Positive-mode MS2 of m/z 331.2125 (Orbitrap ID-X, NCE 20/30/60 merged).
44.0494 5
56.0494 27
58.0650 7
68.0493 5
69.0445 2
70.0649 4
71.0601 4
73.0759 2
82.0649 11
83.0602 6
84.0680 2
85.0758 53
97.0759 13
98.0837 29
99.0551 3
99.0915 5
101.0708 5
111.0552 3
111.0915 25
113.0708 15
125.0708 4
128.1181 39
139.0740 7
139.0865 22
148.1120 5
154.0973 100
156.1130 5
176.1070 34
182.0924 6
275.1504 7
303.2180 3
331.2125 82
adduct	[M+H]+
neutral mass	330.2056
formula	C18H26N4O2
fragments	154.0973 C7H12N3O+; 128.1181 C6H14N3+; 85.0758 C4H9N2+
smiles	CC(C)(C)c1ccc(NC(=O)N2CC(N3CCNC(=O)C3)C2)cc1
